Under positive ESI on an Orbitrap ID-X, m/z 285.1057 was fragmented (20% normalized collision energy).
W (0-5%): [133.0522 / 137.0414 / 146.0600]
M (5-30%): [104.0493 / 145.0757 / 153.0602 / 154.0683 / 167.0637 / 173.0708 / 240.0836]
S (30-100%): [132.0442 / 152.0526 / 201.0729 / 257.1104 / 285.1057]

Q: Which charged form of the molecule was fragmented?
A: [M+H-H2O]+
Q: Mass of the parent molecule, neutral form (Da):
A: 302.1089
Q: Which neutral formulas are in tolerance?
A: C16H18N2O2S (+0.3 ppm), C8H20ClFN6OS (-0.7 ppm), C15H20ClFO3 (+1.6 ppm), C9H18N8S2 (-2.0 ppm); 22 CHNOPSFCl formulas within 5 ppm
Q: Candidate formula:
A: C16H18N2O2S
Q: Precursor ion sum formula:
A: C16H17N2OS+
Q: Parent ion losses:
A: CO (carbon monoxide) to 257.1104
Q: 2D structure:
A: CCc1ccc(C(C)=NNC(=O)C(O)c2ccccc2)s1
Q: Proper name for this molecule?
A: N'-[1-(5-ethyl-2-thienyl)ethylidene]-2-hydroxy-2-phenylacetohydrazide
